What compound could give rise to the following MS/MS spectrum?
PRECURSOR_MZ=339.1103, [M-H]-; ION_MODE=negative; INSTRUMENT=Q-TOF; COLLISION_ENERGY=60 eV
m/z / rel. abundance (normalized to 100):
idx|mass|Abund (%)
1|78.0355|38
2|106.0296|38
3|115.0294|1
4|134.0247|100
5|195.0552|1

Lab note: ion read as [M-H]-, so M = 339.1103 + 1.0073 = 340.1176 Da.
Filtering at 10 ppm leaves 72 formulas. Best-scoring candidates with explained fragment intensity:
C10H16N10O2S -0.8 ppm, 100%
C17H16N4O4 +1.2 ppm, 100%
C15H21N2O5P -3.6 ppm, 100%
C16H21ClN2O4 -4.1 ppm, 100%
Fragment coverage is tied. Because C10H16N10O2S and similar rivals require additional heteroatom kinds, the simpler C17H16N4O4 is chosen (+1.2 ppm; RDBE 12).
Observed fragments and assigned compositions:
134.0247 C7H4NO2-, loss of C10H11N3O2
106.0296 C6H4NO-, loss of C11H11N3O3
78.0355 C5H4N-, loss of C12H11N3O4
The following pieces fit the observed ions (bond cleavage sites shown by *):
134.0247 *Oc1ccc(NC(*)=O)cc1
106.0296 *Nc1ccc(O*)cc1
Compound: COC(=O)COc1ccc(NC(=O)c2ccc3c(c2)nnn3C)cc1; Formula: C17H16N4O4
